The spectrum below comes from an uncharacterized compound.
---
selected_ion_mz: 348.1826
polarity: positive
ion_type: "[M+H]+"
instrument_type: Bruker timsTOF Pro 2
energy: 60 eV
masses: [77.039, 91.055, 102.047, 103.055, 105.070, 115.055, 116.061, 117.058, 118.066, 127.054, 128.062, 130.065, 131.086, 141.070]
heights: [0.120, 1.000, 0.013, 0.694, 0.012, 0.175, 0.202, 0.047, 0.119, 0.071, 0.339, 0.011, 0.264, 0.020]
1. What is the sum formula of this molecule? C20H21N5O
2. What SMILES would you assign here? Cc1ccc(-c2nnn(CC(=O)NCC3(c4ccccc4)CC3)n2)cc1
